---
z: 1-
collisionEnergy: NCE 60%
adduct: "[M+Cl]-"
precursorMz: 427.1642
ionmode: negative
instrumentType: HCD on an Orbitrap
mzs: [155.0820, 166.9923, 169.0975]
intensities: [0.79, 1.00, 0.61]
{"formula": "C20H28N2O6", "fragments": "169.0975 C8H13N2O2-; 155.0820 C7H11N2O2-", "rdbe": "8", "groups": "ester; amide; phenol; benzene ring; epoxide", "smiles": "CCOC(=O)C1OC1C(=O)NC(CC(C)C)C(=O)NCCc1ccc(O)cc1", "name": "JPM-OEt"}
